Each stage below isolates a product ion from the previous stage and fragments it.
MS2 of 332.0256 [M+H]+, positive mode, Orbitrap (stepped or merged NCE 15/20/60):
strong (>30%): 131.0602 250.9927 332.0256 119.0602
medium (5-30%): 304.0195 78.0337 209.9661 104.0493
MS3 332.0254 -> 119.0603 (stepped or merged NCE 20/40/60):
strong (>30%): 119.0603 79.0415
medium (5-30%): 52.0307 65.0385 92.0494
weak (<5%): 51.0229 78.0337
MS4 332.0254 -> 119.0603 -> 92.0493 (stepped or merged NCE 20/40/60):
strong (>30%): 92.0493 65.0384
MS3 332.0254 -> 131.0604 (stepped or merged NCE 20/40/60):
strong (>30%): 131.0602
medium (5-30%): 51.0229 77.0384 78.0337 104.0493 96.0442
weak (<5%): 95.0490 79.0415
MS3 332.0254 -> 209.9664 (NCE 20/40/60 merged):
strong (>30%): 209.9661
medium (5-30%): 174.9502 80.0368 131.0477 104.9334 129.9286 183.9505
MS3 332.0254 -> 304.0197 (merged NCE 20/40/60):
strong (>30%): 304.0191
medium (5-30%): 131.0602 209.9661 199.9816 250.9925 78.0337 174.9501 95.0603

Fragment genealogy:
C12H11BrN7+ -(N2)-> C12H11BrN5+
- Molecular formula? C12H10BrN7
- Suggested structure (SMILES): c1nc(NCc2cn(-c3ccncc3)nn2)ncc1Br
